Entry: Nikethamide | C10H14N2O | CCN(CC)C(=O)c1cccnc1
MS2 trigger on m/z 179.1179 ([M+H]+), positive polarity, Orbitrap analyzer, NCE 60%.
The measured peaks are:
tall (above 30% of base peak) at m/z 53.0383 [C4H5+],80.0491 [C5H6N+],108.0440 [C6H6NO+].
medium (5-30%) at m/z 44.0129,72.0440 [C3H6NO+],72.0804 [C4H10N+],86.0032 [C6N+],96.0440.
